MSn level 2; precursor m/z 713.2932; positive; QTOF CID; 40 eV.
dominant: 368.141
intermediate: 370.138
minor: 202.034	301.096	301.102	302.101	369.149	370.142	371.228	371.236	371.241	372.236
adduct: [2M+Na]+
neutral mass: 345.1511
formula: C18H23N3O2S
